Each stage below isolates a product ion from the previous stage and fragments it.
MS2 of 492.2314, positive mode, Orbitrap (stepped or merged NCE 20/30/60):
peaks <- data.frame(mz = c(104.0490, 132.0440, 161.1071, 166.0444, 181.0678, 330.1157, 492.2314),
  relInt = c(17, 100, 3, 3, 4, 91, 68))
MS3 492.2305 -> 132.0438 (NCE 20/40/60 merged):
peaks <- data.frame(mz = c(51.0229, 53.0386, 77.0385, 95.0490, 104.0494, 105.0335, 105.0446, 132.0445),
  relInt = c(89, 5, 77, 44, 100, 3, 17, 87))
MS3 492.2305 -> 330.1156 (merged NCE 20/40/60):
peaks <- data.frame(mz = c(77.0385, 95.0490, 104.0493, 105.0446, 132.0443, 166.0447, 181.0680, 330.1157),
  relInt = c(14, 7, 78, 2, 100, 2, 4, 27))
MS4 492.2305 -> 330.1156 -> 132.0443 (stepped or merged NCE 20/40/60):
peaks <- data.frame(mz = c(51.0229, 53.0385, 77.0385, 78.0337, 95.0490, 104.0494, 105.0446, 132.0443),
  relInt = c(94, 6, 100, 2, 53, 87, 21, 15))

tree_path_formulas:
C28H34N3O3S+ -(C20H28N2O2S)-> C8H6NO+
C28H34N3O3S+ -(C10H14N2)-> C18H20NO3S+ -(C10H14O2S)-> C8H6NO+
- Ion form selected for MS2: [M+H]+
- MolecularFormula: C28H33N3O3S
- Candidate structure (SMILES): c1cc(C(=O)N2CCN(c3ccccc3)CC2)ccc1CNS(=O)(=O)c1ccc(C(C)(C)C)cc1
